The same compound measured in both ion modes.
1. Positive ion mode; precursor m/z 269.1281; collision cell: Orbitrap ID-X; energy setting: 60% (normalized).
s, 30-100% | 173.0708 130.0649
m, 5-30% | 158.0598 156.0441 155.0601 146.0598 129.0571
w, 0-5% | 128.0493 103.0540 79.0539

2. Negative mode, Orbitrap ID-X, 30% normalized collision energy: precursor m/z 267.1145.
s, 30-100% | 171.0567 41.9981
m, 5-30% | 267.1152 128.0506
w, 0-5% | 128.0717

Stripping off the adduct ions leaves 268.1208 from 269.1281 as [M+H]+, 268.1218 from 267.1145 as [M-H]-.
1. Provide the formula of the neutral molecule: C16H16N2O2
2. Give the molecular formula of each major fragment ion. from the [M+H]+ precursor, 173.0708 C10H9N2O+; 156.0441 C10H6NO+; 155.0601 C10H7N2+; 130.0649 C9H8N+; 129.0571 C9H7N+
3. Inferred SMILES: O=C(NC1C=CC(CO)C1)c1cccc2cnccc12
